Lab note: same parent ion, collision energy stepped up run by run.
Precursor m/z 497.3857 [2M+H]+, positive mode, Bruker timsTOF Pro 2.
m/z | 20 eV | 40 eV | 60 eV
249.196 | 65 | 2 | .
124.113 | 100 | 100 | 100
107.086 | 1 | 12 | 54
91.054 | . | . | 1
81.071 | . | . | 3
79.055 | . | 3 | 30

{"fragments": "249.196 C15H25N2O+, 124.113 C8H14N+, 107.086 C8H11+, 79.055 C6H7+", "formula": "C15H24N2O", "smiles": "CCC1(NC(=O)NC2C3C4CCC(C4)C23)CCC1", "name": "1-(1-ethylcyclobutyl)-3-{tricyclo[3.2.1.0,2,4]octan-3-yl}urea"}
